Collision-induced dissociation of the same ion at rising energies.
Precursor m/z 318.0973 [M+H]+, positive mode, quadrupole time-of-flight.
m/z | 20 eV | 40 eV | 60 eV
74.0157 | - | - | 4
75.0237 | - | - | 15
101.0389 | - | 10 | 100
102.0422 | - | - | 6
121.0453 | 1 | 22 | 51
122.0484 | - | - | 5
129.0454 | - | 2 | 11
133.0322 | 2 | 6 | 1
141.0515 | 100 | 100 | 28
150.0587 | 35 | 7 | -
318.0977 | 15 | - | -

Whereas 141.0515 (C8H7F2+) is the most intense fragment under gentle conditions, 101.0389 (C8H5+) prevails under harsh ones.
{"fragments": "150.0587 C5H12NO2S+, 141.0515 C8H7F2+, 121.0453 C8H6F+, 101.0389 C8H5+", "formula": "C14H17F2NO3S", "smiles": "CC(C(=O)NC1CCS(=O)(=O)CC1)c1c(F)cccc1F"}
